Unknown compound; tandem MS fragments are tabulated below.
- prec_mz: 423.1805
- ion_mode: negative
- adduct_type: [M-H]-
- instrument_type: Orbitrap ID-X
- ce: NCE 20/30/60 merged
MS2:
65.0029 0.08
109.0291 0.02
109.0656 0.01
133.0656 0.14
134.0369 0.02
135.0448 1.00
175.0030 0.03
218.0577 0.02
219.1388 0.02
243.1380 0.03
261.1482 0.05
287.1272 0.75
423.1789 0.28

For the [M-H]- case the neutral comes to 423.1805 + 1.0073 = 424.1878 Da.
Candidate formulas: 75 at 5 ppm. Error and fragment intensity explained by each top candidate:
C20H29ClN4O4 +0.1 ppm, 100%
C19H29N4O5P +0.5 ppm, 100%
C23H30F2O3S -1.4 ppm, 100%
C18H25FN6O5 +1.7 ppm, 100%
C25H28O6 -1.9 ppm, 100%
Tied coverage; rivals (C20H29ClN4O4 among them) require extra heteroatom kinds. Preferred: C25H28O6, -1.9 ppm, RDBE 12.
Peak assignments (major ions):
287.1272 C17H19O4-, loss of C8H8O2
261.1482 C16H21O3-, loss of C9H6O3
135.0448 C8H7O2-, loss of C17H20O4
Fragment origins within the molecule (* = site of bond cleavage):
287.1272 *Oc1c(CC=C(C)C)c(O)c(CC=C(C)C)c(O)c1C(*)=O
261.1482 *Oc1c(*)c(O)c(CC=C(C)C)c(O)c1CC=C(C)C
135.0448 *CC(*)c1cc(O)cc(O)c1
Everything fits Monotesone B, C25H28O6, SMILES CC(C)=CCc1c(O)c(CC=C(C)C)c2c(c1O)C(=O)CC(c1cc(O)cc(O)c1)O2.
What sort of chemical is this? Flavans
Biological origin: Monotes engleri
